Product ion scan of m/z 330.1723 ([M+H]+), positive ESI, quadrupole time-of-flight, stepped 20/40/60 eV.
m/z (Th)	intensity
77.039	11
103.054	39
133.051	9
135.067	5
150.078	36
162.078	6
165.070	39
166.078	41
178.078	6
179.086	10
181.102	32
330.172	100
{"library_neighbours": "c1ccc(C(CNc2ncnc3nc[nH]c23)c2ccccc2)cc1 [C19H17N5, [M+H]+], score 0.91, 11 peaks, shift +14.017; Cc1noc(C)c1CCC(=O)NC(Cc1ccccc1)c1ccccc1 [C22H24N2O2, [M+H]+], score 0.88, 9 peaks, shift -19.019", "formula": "C20H19N5", "fragments": "166.078 C13H10+, 165.070 C13H9+, 103.054 C8H7+", "name": "N-(2,2-diphenylethyl)-9-methyl-9H-purin-6-amine", "smiles": "c1ccccc1C(CNc1ncnc2c1ncn2C)c1ccccc1"}
